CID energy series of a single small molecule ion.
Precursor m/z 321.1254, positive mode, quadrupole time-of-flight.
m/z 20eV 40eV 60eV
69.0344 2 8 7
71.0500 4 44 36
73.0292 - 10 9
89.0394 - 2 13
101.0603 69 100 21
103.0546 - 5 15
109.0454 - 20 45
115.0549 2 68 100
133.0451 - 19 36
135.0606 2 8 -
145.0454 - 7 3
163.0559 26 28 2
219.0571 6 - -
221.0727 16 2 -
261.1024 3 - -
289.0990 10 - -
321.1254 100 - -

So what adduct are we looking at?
[M+H]+
Proposed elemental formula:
C16H17FN2O4
Annotation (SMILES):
COC1(c2nnc(C3(Oc4ccccc4F)CC3)o2)CCOC1
